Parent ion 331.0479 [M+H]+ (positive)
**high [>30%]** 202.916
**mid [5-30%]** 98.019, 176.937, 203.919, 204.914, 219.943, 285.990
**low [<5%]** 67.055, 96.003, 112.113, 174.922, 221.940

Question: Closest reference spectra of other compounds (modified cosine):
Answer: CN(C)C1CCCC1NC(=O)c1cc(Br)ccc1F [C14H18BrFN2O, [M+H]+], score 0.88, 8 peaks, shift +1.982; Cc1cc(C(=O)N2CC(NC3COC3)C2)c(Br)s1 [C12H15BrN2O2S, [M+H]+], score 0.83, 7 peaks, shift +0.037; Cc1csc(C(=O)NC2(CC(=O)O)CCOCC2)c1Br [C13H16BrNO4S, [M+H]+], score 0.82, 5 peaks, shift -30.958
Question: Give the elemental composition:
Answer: C13H19BrN2OS
Question: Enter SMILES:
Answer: C1CCC(NC(=O)c2cc(C)sc2Br)C1N(C)C
Question: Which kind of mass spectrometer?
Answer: Bruker timsTOF Pro 2
Question: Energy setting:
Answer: 40 eV
Question: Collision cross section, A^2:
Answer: 167.7
